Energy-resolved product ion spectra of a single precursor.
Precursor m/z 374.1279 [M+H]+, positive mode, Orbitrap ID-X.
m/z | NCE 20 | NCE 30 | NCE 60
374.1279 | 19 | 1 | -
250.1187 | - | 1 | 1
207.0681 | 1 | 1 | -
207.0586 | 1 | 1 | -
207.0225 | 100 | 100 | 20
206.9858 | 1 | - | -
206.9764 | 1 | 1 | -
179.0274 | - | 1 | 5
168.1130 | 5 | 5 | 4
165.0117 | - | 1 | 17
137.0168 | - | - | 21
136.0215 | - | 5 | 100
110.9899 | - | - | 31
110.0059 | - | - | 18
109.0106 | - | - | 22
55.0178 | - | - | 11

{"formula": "C17H19N5O3S", "smiles": "Cc1noc(C2CCN(C(=O)CCc3nnc(-c4ccsc4)o3)CC2)n1"}
